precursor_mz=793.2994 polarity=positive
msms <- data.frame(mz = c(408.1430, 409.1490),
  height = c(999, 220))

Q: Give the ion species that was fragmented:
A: [2M+Na]+
Q: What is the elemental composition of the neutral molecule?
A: C22H19N5O2
Q: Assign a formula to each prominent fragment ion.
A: 408.1430 C22H19N5NaO2+
Q: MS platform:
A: Bruker timsTOF Pro 2
Q: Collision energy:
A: 60 eV
Q: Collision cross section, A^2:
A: 283.4
